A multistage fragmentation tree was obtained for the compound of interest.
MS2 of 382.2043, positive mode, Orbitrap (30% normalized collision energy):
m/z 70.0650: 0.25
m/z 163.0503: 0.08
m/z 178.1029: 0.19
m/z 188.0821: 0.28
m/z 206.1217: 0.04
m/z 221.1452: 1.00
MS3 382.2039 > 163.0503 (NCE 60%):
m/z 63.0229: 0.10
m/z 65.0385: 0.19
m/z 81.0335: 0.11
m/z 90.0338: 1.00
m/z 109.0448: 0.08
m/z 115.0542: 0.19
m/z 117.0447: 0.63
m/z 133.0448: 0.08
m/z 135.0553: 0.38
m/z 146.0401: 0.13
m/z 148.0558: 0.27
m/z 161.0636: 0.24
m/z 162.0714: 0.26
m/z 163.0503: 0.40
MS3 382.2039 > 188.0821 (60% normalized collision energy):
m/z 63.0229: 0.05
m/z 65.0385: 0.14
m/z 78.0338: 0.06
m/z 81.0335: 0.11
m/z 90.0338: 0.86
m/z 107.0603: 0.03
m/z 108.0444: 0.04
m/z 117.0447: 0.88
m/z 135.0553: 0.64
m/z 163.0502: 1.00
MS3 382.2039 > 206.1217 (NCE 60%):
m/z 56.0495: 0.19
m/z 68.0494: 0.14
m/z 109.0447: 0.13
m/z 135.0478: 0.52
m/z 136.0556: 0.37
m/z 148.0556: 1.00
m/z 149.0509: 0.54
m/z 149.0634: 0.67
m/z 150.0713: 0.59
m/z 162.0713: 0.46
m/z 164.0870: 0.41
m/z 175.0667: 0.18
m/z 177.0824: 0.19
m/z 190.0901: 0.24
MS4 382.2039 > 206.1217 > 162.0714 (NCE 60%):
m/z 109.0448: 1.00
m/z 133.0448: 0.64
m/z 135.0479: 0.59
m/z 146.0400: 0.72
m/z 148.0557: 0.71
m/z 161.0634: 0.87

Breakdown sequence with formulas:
C21H25FN5O+ -(C11H15FN2)-> C10H10N3O+
C21H25FN5O+ -(C9H10N3O)-> C12H15FN2+ -(C2H6N)-> C10H9FN+
{"adduct": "[M+H]+", "formula": "C21H24FN5O", "smiles": "CC(NC(=O)c1cn2ccccc2n1)c1cc(F)ccc1N1CCN(C)CC1"}
